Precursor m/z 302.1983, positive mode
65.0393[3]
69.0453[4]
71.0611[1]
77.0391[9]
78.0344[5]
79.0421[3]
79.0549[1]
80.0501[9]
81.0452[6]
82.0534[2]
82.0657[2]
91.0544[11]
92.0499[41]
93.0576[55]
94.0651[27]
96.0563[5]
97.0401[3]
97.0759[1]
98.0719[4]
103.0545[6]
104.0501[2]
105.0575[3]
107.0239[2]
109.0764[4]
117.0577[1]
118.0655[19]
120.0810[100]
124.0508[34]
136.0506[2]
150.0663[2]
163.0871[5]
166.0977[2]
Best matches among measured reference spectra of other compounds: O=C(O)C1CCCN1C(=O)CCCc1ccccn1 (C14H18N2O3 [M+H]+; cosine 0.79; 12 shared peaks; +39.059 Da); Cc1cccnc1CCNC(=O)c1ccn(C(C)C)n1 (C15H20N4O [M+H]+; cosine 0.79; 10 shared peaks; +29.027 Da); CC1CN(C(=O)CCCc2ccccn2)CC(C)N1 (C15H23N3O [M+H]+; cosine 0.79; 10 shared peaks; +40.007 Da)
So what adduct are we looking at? [M+H]+
Neutral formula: C16H23N5O
Formula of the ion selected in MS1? C16H24N5O+
Which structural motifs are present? urea, pyridine, pyrazole
Record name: 3-[1-methyl-3-(propan-2-yl)-1H-pyrazol-4-yl]-1-[1-(pyridin-3-yl)propan-2-yl]urea
Write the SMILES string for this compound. CC(Cc1cccnc1)NC(=O)Nc1cn(C)nc1C(C)C
Instrument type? Bruker timsTOF Pro 2
Energy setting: 60 eV
Collision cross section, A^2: 176.1
